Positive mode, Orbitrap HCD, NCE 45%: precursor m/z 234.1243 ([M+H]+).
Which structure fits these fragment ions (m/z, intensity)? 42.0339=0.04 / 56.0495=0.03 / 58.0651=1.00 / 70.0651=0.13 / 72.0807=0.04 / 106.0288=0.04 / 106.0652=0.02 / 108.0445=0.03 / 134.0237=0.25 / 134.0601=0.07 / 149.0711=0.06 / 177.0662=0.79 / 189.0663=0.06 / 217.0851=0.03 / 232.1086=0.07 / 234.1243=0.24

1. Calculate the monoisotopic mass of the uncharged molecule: 233.1164
2. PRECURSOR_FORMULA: C12H16N3O2+
3. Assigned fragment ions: 189.0663 C10H9N2O2+, 177.0662 C9H9N2O2+, 149.0711 C8H9N2O+, 134.0237 C7H4NO2+, 72.0807 C4H10N+, 70.0651 C4H8N+, 58.0651 C3H8N+, 42.0339 C2H4N+
4. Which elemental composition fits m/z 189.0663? C10H9N2O2+
5. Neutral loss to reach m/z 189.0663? C2H7N
6. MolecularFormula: C12H15N3O2
7. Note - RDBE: 7
8. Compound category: Diazinanes / Piperazines
9. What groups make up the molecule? tertiary amine; aniline nitrogen; benzene ring; piperazine
10. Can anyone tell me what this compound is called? Pardoprunox
11. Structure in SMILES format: CN1CCN(c2cccc3[nH]c(=O)oc23)CC1
